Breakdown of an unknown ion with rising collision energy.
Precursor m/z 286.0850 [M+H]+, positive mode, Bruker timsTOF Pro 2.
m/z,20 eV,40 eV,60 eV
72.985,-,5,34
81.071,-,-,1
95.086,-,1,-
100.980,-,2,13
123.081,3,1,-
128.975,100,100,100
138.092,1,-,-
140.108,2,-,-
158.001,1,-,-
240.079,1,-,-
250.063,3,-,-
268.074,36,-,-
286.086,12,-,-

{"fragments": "268.074 C13H15ClNO3+; 128.975 C5H2ClO2+; 100.980 C4H2ClO+; 72.985 C3H2Cl+", "formula": "C13H16ClNO4", "smiles": "O=C(O)CCC1CCCCN1C(=O)c1ccc(Cl)o1"}
